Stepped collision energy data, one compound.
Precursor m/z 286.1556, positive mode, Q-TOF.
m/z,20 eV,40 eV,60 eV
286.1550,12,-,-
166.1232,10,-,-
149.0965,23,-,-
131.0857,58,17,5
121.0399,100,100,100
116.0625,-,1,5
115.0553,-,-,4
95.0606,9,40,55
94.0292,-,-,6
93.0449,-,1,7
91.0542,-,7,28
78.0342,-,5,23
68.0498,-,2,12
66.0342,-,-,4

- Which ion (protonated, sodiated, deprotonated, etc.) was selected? [M+H]+
- Label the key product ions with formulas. 166.1232 C10H16NO+, 149.0965 C10H13O+, 131.0857 C10H11+, 121.0399 C6H5N2O+, 95.0606 C5H7N2+, 91.0542 C7H7+, 78.0342 C5H4N+, 68.0498 C4H6N+
- What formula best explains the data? C16H19N3O2
- Structure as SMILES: O=C(Nc1cccnc1)NC(CCCO)c1ccccc1
